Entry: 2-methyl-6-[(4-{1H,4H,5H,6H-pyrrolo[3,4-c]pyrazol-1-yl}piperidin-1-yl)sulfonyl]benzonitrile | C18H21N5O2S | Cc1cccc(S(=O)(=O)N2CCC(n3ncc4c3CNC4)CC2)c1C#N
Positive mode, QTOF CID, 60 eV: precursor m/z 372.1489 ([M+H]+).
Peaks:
116.0497 (int. 1.00)
89.0384 (int. 0.36)
80.0493 (int. 0.24)
144.0560 (int. 0.10)
180.0111 (int. 0.08)
164.0165 (int. 0.07)
146.0704 (int. 0.06)
83.0602 (int. 0.06)
82.0650 (int. 0.06)
83.0731 (int. 0.04)
175.1097 (int. 0.04)
Ion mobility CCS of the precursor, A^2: 180.9
